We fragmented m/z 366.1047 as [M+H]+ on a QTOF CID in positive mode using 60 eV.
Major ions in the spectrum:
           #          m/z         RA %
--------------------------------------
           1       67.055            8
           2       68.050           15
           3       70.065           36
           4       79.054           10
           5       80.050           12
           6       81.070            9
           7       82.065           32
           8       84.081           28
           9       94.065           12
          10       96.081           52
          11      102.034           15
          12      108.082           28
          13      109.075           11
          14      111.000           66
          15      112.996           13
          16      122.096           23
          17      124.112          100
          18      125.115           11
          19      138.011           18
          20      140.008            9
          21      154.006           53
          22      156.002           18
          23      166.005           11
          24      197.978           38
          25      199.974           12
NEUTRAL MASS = 365.0965
PRECURSOR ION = C17H21ClN3O2S+
FRAGMENTS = 197.978 C8H5ClNOS+, 154.006 C7H5ClNO+, 124.112 C8H14N+, 108.082 C7H10N+, 96.081 C6H10N+, 84.081 C5H10N+, 82.065 C5H8N+, 70.065 C4H8N+
DIAGNOSTIC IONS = 84.081 = tetrahydropyridinium (piperidine type)
FORMULA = C17H20ClN3O2S
RDBE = 9
GROUPS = amide, tertiary amine, thioether, benzene ring, piperidine, aryl chloride
SMILES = O=C(CSc1nc2cc(Cl)ccc2o1)NC1CCN(C2CC2)CC1
